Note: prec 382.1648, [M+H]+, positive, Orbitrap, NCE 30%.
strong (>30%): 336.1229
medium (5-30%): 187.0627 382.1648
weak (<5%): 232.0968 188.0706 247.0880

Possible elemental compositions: C22H23NO5 (-0.3 ppm), C12H27ClF3N5OS (-0.4 ppm), C13H28ClF3N3O2P (+4.1 ppm); 41 CHNOPSFCl formulas within 5 ppm
Anyone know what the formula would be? C22H23NO5
MS2 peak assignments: 336.1229 C20H18NO4+; 187.0627 C11H9NO2+
Does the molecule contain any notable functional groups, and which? ketone; methoxy; benzene ring; pyridine
Propose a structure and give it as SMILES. c1cc(OC)ccc1C(=O)COc1cccc2c(=O)n(CCOCC)ccc12
